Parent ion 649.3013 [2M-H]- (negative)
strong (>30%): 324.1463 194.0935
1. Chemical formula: C17H19N5O2
2. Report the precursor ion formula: C34H37N10O4-
3. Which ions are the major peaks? 324.1463 C17H18N5O2-; 194.0935 C9H12N3O2-
4. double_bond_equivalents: 11
5. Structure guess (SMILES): C(=O)(NCc1ccc2[nH]cnc2c1)c1n[nH]c2c1CC(C)OC2C
6. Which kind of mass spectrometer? Bruker timsTOF Pro 2
7. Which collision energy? 40 eV
8. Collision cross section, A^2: 241.6
